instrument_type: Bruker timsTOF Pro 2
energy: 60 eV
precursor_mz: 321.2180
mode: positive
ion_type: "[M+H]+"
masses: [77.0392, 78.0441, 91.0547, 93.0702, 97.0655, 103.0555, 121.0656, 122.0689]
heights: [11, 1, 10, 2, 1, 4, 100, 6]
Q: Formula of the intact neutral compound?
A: C18H28N2O3
Q: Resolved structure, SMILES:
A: C(CC)Oc1ccc(CNC(=O)C(N)C2CCOCC2)c(C)c1
